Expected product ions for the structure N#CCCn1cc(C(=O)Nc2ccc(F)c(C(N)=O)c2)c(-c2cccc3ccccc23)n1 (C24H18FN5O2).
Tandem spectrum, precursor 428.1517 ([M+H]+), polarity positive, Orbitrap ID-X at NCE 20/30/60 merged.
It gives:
mass/charge & Relative intensity & assignment \\
54.034 & 29 & C3H4N+ \\
103.054 & 3 &  \\
113.046 & 4 &  \\
138.035 & 5 & C7H5FNO+ \\
165.070 & 15 &  \\
166.065 & 6 &  \\
178.065 & 5 & C13H8N+ \\
180.044 & 3 &  \\
181.101 & 4 &  \\
182.105 & 5 &  \\
194.060 & 4 &  \\
221.071 & 100 & C14H9N2O+ \\
233.071 & 20 & C15H9N2O+ \\
274.098 & 96 & C17H12N3O+ \\
293.140 & 4 &  \\
294.143 & 8 &  \\
411.125 & 8 & C24H16FN4O2+ \\
428.152 & 8 & C24H19FN5O2+ \\
